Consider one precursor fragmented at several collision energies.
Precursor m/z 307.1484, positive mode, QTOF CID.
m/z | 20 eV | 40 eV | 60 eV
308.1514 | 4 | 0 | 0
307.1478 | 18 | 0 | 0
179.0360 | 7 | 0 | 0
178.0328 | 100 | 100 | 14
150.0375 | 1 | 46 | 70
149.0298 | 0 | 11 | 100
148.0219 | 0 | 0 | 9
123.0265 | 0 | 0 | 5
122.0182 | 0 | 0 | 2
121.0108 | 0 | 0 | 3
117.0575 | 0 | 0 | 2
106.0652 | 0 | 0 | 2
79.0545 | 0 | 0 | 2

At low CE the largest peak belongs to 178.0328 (C9H8NOS+); by high CE, 149.0298 (C8H7NS+) is largest.
Adduct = [M+H]+
Fragments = 178.0328 C9H8NOS+; 150.0375 C8H8NS+; 149.0298 C8H7NS+
Formula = C16H22N2O2S
Smiles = COC1(C)CCN(Cc2ccc3c(c2)sc(=O)n3C)CC1
Name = 6-[(4-methoxy-4-methylpiperidin-1-yl)methyl]-3-methyl-2,3-dihydro-1,3-benzothiazol-2-one
